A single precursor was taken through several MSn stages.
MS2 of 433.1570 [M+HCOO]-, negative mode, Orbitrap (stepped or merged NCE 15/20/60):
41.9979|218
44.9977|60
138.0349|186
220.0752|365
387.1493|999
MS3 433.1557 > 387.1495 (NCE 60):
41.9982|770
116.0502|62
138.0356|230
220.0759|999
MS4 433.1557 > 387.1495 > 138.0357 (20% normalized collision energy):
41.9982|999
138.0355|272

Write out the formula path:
C25H22FN2O4- -(CH2O2)-> C24H20FN2O2- -(C17H15NO)-> C7H5FNO-
Formula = C24H21FN2O2
Smiles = COc1ccc(C(CNC(=O)c2ccc(F)cc2)c2c[nH]c3ccccc23)cc1
Name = 4-fluoro-N-[2-(1H-indol-3-yl)-2-(4-methoxyphenyl)ethyl]benzamide
